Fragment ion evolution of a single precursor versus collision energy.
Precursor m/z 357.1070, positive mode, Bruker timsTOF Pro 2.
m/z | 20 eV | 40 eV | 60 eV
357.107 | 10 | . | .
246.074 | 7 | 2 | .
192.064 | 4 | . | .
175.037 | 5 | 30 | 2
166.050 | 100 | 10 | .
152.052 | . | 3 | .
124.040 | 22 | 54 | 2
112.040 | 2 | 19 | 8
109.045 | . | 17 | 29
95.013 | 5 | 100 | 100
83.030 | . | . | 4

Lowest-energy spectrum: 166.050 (C8H8NO3+) on top. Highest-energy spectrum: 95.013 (C5H3O2+) on top.
1. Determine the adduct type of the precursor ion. [M+H]+
2. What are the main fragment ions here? 175.037 C8H6F3O+, 166.050 C8H8NO3+, 124.040 C6H6NO2+, 112.040 C5H6NO2+, 95.013 C5H3O2+
3. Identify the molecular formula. C16H15F3N2O4
4. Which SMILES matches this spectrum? O=C(CCNC(=O)c1ccco1)NCc1ccccc1OC(F)(F)F
